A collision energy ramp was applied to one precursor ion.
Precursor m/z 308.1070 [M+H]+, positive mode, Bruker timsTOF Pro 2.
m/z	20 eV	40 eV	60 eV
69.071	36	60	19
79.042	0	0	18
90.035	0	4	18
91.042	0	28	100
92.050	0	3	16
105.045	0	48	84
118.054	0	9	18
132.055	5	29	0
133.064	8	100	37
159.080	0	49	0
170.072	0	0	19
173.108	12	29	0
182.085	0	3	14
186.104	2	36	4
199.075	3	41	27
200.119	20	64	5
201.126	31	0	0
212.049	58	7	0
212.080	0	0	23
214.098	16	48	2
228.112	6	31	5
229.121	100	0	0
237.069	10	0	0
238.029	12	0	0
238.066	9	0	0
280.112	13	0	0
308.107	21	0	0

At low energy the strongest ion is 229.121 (C13H15N3O+), but at high energy 91.042 (C6H5N+) outgrows it.
1. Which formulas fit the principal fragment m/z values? 280.112 C13H18N3O2S+; 238.029 C9H8N3O3S+; 229.121 C13H15N3O+; 228.112 C13H14N3O+; 214.098 C12H12N3O+; 212.080 C12H10N3O+; 212.049 C8H10N3O2S+; 200.119 C12H14N3+
2. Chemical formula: C14H17N3O3S
3. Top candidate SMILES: CC(c1nc(-c2cccc(NS(C)(=O)=O)c2)no1)C1CC1
